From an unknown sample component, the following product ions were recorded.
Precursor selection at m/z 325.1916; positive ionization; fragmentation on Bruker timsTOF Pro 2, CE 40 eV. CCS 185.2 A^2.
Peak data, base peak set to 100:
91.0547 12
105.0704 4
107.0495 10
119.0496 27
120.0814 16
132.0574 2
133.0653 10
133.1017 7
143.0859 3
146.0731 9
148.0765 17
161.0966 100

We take [M+H]+, so the intact neutral weighs 325.1916 - 1.0073 = 324.1843 Da.
Considering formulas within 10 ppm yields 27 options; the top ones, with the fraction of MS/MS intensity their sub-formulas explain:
C20H24N2O2 +1.7 ppm, 100%
C17H25FN2O3 -1.8 ppm, 100%
C13H21FN8O +6.4 ppm, 100%
Coverage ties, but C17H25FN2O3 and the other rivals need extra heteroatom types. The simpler C20H24N2O2 is right (+1.7 ppm; RDBE 10).
Interpretation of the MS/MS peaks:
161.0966 C11H13O+, loss of C9H12N2O
148.0765 C9H10NO+, loss of C11H15NO
120.0814 C8H10N+, loss of C12H15NO2
119.0496 C8H7O+, loss of C12H18N2O
91.0547 C7H7+, loss of C13H18N2O2; benzyl/tropylium
Rough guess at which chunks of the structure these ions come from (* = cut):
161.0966 *C1CC(C)(C)Oc2ccccc21
148.0765 *C(=O)CCCc1ccccn1
120.0814 *CCCc1ccccn1
Candidate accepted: CC1(C)CC(NC(=O)CCCc2ccccn2)c2ccccc2O1, C20H24N2O2.
